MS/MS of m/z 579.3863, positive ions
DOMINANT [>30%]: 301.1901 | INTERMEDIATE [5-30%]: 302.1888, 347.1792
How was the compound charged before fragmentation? [2M+Na]+. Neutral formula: C16H26N2O2. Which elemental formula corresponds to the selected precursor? C32H52N4NaO4+. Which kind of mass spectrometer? Bruker timsTOF Pro 2. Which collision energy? 60 eV. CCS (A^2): 254.4.
